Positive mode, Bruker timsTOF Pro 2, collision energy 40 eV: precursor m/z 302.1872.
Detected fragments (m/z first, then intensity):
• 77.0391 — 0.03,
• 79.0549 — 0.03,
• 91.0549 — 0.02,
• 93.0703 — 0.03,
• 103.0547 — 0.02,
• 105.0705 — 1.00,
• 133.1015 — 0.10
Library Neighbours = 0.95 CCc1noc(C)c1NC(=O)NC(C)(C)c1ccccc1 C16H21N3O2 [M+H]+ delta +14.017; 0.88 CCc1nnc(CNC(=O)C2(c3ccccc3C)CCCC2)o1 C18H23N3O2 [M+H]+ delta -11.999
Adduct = [M+H]+
Formula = C17H23N3O2
Fragments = 133.1015 C10H13+; 105.0705 C8H9+
Diagnostic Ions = 91.0549 = benzyl/tropylium; 77.0391 = phenyl
Smiles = C(c1ccccc1C(C)C)N1CCC(c2n[nH]c(=O)o2)CC1
